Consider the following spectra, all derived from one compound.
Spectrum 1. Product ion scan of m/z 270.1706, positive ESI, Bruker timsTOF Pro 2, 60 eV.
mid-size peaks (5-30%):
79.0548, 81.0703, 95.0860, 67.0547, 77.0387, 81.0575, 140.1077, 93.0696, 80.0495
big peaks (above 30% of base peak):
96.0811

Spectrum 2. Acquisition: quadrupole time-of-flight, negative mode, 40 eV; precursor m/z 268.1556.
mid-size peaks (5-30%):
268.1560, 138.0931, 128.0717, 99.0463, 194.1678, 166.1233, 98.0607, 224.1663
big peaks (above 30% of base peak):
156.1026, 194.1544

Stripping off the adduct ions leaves 269.1633 from 270.1706 as [M+H]+; 269.1629 from 268.1556 as [M-H]-.
Q: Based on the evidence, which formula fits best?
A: C14H23NO4
Q: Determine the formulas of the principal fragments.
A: from the [M-H]- precursor, 194.1544 C12H20NO-, 156.1026 C8H14NO2-, 138.0931 C8H12NO-, 128.0717 C6H10NO2-, 99.0463 C5H7O2-
Q: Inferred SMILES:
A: O=C(O)CCC1CCCN(C(=O)C2CCCOC2)C1
